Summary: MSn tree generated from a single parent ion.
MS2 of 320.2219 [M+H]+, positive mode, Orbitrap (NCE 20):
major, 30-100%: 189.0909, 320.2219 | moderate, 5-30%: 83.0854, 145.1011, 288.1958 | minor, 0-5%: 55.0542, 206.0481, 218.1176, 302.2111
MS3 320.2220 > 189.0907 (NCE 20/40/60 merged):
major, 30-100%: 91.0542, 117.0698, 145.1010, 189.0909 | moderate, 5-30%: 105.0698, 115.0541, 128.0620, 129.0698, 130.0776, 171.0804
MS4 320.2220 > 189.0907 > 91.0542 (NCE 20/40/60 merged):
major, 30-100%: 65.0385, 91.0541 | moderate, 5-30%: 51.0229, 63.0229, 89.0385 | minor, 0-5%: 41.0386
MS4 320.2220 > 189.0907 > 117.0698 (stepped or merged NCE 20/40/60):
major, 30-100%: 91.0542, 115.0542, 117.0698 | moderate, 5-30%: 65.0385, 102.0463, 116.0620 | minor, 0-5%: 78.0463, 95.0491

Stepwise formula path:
C19H30NO3+ -(C7H17NO)-> C12H13O2+ -(C5H6O2)-> C7H7+
C19H30NO3+ -(C7H17NO)-> C12H13O2+ -(C3H4O2)-> C9H9+
What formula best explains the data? C19H29NO3. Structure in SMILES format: COCC(CC(C)C)NCC1CCCc2ccc(C(=O)O)cc21. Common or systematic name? 8-{[(1-methoxy-4-methylpentan-2-yl)amino]methyl}-5,6,7,8-tetrahydronaphthalene-2-carboxylic acid.
